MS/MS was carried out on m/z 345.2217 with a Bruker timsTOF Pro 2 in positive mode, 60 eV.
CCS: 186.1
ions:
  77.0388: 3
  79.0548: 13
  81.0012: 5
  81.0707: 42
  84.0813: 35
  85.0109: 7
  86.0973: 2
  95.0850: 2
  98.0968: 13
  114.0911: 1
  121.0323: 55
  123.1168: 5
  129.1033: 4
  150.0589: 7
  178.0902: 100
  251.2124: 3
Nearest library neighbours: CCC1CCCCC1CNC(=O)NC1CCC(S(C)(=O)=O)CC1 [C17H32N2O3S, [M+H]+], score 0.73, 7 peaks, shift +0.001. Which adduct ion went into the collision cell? [M+H]+. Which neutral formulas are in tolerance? C17H32N2O3S (+3.1 ppm), C15H29FN6S (-4.1 ppm), C17H32F4S (-4.8 ppm), C9H29ClN10O2 (-5.6 ppm), C18H33O4P (+8.1 ppm); 24 CHNOPSFCl formulas within 10 ppm. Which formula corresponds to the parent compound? C17H32N2O3S. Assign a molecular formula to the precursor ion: C17H33N2O3S+. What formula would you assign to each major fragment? 178.0902 C7H16NO2S+, 150.0589 C5H12NO2S+, 123.1168 C9H15+, 121.0323 C4H9O2S+, 98.0968 C6H12N+, 84.0813 C5H10N+, 81.0707 C6H9+, 79.0548 C6H7+. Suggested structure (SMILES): CCN(CC(=O)NC(C)C1CC2CCC1C2)C(C)CS(C)(=O)=O.
